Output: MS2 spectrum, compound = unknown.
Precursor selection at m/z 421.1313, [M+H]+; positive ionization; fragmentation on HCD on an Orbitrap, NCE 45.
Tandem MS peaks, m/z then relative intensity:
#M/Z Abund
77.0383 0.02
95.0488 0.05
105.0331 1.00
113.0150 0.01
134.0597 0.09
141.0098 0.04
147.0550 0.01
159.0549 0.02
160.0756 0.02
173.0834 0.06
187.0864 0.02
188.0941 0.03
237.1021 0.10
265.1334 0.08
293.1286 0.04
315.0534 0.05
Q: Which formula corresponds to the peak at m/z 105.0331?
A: C7H5O+
Q: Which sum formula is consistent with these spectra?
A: C24H21ClN2O3
Q: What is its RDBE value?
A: 15
Q: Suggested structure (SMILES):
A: O=C(COc1ccc(Cl)cc1)Nc1ccc2c(c1)N(C(=O)c1ccccc1)CCC2
